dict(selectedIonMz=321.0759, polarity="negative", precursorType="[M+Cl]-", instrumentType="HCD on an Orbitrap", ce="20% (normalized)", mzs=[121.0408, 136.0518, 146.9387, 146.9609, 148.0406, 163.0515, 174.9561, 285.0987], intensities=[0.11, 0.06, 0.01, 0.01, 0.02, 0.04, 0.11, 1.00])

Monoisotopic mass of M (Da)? 286.1066
Molecular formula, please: C14H14N4O3
What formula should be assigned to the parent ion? C14H14ClN4O3-
List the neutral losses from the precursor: ClH (hydrogen chloride) to 285.0987
Any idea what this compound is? Pyridoxal isonicotinoyl hydrazone
Deduced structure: Cc1ncc(CO)c(C=NNC(=O)c2ccncc2)c1O
